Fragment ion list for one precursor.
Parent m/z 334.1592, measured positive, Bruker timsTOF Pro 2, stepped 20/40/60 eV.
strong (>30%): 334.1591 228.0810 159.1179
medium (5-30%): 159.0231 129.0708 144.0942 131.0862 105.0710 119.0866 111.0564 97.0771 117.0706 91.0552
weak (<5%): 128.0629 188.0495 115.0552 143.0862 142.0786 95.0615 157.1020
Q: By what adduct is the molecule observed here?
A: [M+H]+
Q: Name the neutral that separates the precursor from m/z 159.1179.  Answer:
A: C5H9N3O2S
Q: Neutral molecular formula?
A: C17H23N3O2S
Q: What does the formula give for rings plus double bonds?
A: 8
Q: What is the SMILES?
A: Cc1ccc(C)c(C2CCCN2S(=O)(=O)c2c(C)cnn2C)c1
